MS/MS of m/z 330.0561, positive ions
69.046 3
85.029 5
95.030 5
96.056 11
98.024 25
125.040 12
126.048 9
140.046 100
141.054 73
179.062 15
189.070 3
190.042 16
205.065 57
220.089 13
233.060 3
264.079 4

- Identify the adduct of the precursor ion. [M+H]+
- Neutral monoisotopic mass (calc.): 329.0482
- Possible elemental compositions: C16H7N7S (+1.4 ppm), C12H12FN3O5S (+2.0 ppm), C9H17Cl2N5O2S (+2.5 ppm), C10H14F2NO7P (+3.7 ppm); 87 CHNOPSFCl formulas within 10 ppm
- What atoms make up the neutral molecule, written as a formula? C12H12FN3O5S
- Identify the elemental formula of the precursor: C12H13FN3O5S+
- What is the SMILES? c1(OC)ccc(S(=O)(=O)Nc2cc(C(=O)O)n(C)n2)cc1F
- Instrument: Bruker timsTOF Pro 2
- Energy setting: 40 eV
- CCS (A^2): 174.2
